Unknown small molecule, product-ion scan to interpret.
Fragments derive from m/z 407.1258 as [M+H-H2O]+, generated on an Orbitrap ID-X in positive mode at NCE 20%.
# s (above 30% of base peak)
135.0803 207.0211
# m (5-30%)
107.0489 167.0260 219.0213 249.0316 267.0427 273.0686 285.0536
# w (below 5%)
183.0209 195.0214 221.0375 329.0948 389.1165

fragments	329.0948 C19H18ClO3+, 273.0686 C16H14ClO2+, 267.0427 C13H12ClO4+, 249.0316 C13H10ClO3+, 207.0211 C11H8ClO2+, 167.0260 C9H8ClO+, 135.0803 C9H11O+, 107.0489 C7H7O+
formula	C21H25ClO7
smiles	CCOc1ccc(Cc2cc(C3(O)OC(CO)C(O)C(O)C3O)ccc2Cl)cc1
name	Dapagliflozin impurity
